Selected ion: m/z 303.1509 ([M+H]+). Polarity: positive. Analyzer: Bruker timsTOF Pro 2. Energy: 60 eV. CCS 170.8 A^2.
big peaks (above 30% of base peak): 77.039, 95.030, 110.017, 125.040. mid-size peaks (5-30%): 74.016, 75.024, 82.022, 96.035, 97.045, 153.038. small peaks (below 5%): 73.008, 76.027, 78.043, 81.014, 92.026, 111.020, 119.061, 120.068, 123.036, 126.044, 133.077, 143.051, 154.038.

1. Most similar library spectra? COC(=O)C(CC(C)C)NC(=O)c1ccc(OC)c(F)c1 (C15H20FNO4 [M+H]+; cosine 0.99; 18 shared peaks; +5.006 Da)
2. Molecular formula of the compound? C17H19FN2O2
3. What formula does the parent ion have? C17H20FN2O2+
4. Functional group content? amide, methoxy, aniline nitrogen, benzene ring, aryl fluoride
5. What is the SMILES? COc1cc(C(=O)N(C)c2ccccc2N(C)C)ccc1F
